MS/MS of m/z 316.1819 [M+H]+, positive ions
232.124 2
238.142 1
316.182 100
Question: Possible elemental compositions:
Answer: C18H22FN3O (-0.2 ppm), C8H20F3N9O (+1.1 ppm), C10H24ClF2N7 (-1.1 ppm); 10 CHNOPSFCl formulas within 5 ppm
Question: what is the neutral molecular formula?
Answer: C18H22FN3O
Question: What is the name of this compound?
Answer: 1-[2-(4-FLUOROPHENYL)-4H,5H,6H,7H,8H-PYRAZOLO[1,5-A][1,4]DIAZEPIN-5-YL]PENTAN-1-ONE
Question: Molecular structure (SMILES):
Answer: CCCCC(=O)N1CCCn2nc(-c3ccc(F)cc3)cc2C1
Question: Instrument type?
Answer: Orbitrap ID-X
Question: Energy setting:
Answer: NCE 20%
